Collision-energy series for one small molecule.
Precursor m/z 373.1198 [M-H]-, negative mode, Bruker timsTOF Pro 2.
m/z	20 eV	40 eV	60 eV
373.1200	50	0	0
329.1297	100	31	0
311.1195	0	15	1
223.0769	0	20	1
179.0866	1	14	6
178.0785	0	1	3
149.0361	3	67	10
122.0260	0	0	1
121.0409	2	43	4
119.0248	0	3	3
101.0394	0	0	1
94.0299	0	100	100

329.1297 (C21H17N2O2-) is most intense at low collision energy but is overtaken by 94.0299 (C5H4NO-) at high collision energy.
Formula: C22H18N2O4
Smiles: O=C(NCc1cccc(=O)[nH]1)c1ccc2c(c1)CC(c1ccccc1)OC2=O
